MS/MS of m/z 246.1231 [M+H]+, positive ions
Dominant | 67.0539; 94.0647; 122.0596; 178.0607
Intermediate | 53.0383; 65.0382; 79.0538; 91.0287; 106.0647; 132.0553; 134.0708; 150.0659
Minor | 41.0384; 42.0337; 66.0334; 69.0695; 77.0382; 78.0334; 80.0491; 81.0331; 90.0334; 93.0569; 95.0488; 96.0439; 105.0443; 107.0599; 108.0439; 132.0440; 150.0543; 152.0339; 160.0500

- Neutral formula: C13H15N3O2
- Substructure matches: carboxylic acid, pyridine, pyrazole
- Connectivity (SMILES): C1(n2ncc3c(C(=O)O)cc(C)nc32)CCCC1
- Which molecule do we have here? 1-cyclopentyl-6-methyl-1H-pyrazolo[3,4-b]pyridine-4-carboxylic acid
- MS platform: Orbitrap ID-X
- Which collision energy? NCE 60
